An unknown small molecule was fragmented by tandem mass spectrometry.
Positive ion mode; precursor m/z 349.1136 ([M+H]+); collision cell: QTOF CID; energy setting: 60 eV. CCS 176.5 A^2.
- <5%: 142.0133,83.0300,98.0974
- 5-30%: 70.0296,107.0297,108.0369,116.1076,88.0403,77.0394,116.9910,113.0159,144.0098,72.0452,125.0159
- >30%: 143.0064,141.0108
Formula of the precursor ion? C15H20ClF2N2O3+. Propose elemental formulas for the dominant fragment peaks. 143.0064 C7H5ClF+, 116.1076 C6H14NO+, 70.0296 C3H4NO+. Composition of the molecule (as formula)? C15H19ClF2N2O3. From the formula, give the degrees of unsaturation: 6. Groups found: urea; benzene ring; morpholine; aryl chloride. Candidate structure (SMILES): CCC1COCCN1C(=O)NCc1cc(Cl)ccc1OC(F)F.
